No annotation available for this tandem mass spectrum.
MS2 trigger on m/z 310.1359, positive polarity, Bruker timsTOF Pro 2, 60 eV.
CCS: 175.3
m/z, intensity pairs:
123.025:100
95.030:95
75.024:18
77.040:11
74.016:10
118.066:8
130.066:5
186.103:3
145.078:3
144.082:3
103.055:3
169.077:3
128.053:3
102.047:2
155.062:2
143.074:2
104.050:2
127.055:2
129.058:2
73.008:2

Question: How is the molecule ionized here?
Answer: [M+H]+
Question: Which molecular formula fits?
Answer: C18H16FN3O
Question: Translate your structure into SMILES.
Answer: Cc1nn(-c2ccccc2)c(C)c1NC(=O)c1ccccc1F
